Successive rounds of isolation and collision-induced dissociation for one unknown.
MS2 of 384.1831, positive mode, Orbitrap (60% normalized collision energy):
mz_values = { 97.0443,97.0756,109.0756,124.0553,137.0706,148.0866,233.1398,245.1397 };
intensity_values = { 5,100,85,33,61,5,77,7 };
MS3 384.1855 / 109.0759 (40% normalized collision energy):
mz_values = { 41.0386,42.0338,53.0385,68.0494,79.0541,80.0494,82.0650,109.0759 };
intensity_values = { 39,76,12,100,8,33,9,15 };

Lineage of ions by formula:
C20H23FN5O2+, minus C14H14FN3O2 gives C6H9N2+
1. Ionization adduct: [M+H]+
2. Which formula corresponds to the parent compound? C20H22FN5O2
3. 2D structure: CCCc1cc(=O)n(CC(=O)Nc2cccc(F)c2)c(-n2nc(C)cc2C)n1
